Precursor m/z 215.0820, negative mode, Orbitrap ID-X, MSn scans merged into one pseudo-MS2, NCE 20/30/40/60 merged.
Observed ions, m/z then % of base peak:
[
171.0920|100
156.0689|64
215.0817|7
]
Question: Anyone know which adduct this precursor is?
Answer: [M-H]-
Question: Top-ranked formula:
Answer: C12H12N2O2
Question: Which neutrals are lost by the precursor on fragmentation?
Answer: CO2 (carbon dioxide) to 171.0920
Question: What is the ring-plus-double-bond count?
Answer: 8
Question: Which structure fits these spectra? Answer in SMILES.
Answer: CCc1[nH]c(-c2ccccc2)nc1C(=O)O
